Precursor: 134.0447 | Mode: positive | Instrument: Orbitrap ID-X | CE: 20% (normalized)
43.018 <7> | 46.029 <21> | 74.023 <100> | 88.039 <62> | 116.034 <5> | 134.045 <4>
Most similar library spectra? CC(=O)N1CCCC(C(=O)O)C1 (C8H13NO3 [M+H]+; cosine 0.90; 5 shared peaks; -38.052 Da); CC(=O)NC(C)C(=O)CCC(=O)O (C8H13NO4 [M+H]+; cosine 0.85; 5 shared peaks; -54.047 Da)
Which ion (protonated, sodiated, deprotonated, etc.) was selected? [M+H]+
Formulas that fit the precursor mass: C4H7NO4 (-0.6 ppm)
Which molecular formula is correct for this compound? C4H7NO4
Identify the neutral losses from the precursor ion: H2O (water) to 116.034; CH2O2 (formic acid (or H2O + CO)) to 88.039; C2H4O2 (acetic acid) to 74.023
Which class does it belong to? Organic acids and derivatives > Carboxylic acids and derivatives > Amino acids, peptides, and analogues
Report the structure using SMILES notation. C(N)(CC(=O)O)C(=O)O
Detected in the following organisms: Caenorhabditis elegans, Homo sapiens, Escherichia coli, Chondria armata and others
